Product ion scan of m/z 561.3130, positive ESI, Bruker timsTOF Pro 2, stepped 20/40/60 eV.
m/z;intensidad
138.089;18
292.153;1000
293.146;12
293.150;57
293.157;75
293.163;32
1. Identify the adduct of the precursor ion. [2M+Na]+
2. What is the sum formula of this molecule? C14H23NO4
3. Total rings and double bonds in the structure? 4
4. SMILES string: CC1(CNC(=O)C2CCCC(C(=O)O)C2)CCCO1
5. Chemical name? 3-{[(2-methyloxolan-2-yl)methyl]carbamoyl}cyclohexane-1-carboxylic acid
